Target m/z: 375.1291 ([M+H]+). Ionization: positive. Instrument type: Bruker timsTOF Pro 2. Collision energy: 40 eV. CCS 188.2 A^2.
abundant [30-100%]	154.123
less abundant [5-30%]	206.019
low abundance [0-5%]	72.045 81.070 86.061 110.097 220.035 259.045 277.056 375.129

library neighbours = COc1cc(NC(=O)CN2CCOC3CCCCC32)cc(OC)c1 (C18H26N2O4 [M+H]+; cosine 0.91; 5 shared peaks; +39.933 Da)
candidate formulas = C18H19FN4O2S (+1.5 ppm), C11H27N4O4PS2 (+1.8 ppm), C17H21ClF2N2O3 (+2.5 ppm), C17H18F4N2O3 (-9.4 ppm); 118 CHNOPSFCl formulas within 10 ppm
formula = C17H21ClF2N2O3
smiles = O=C(CN1CCOC2CCCCC21)Nc1ccc(OC(F)F)c(Cl)c1
name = N-[3-chloro-4-(difluoromethoxy)phenyl]-2-(octahydro-2H-1,4-benzoxazin-4-yl)acetamide
